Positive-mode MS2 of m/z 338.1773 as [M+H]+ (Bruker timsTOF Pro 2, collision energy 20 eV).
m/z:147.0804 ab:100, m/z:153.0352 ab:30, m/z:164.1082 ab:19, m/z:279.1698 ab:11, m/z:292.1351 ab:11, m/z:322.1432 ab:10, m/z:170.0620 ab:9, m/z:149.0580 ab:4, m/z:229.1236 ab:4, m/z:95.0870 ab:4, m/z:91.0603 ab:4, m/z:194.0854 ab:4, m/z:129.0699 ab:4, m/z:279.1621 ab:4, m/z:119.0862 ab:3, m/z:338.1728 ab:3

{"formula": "C18H24FNO4", "fragments": "322.1432 C17H21FNO4+, 292.1351 C16H19FNO3+, 170.0620 C8H9FNO2+, 153.0352 C8H6FO2+, 95.0870 C7H11+", "neutral_losses": "C2H6O (ethanol) to 292.1351", "groups": "amide, alcohol, benzene ring, aryl fluoride", "smiles": "CCOC1CC(NC(=O)c2ccc(CO)c(F)c2)C12CCOCC2"}
